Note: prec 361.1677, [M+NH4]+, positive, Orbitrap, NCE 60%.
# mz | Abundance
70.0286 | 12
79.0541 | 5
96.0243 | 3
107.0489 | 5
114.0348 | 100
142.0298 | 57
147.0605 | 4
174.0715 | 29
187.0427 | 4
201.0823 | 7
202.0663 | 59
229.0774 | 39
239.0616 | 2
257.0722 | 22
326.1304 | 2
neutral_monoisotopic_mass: 343.1332. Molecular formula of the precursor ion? C18H22FN4O3+. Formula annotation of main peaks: 257.0722 C14H10FN2O2+; 229.0774 C13H10FN2O+; 201.0823 C12H10FN2+; 96.0243 C5H3FN+; 70.0286 C3H4NO+. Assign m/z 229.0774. C13H10FN2O+. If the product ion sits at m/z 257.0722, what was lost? C4H12N2O. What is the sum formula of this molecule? C18H18FN3O3. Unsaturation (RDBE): 11. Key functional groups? amide, benzene ring, pyridine, morpholine, aryl fluoride. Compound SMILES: C1CN(C(=O)c2cc(NC(=O)c3ccc(F)cn3)ccc2C)CCO1. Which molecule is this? 5-fluoro-N-[4-methyl-3-(morpholine-4-carbonyl)phenyl]pyridine-2-carboxamide.
